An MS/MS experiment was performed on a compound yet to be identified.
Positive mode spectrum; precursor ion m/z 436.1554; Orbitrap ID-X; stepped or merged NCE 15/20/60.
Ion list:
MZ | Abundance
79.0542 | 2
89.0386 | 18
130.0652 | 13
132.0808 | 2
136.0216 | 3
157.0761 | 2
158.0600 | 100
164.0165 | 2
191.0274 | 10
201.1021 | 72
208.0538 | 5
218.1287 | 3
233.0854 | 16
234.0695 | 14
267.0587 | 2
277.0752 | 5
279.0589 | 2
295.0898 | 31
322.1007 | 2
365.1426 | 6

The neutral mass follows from [M+H]+ as 436.1554 - 1.0073 = 435.1481 Da.
Exam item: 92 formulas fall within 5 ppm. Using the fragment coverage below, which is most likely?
C15H20F3N7O5 +0.7 ppm, 99%
C21H21N7O2S +0.9 ppm, 100%
C18H22FN7O3S -1.8 ppm, 100%
Result: C21H21N7O2S (+0.9 ppm, RDBE 15). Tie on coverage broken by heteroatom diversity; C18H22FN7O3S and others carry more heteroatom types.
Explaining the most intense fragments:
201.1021 C12H13N2O+, loss of C9H9N5OS
158.0600 C10H8NO+, loss of C11H14N6OS
136.0216 C7H6NS+, loss of C14H16N6O2
130.0652 C9H8N+, loss of C12H14N6O2S
Pretty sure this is Cn1c(C(=O)NCCNC(=O)c2c(-n3cnnn3)sc3c2CCC3)cc2ccccc21 - formula checks out as C21H21N7O2S.
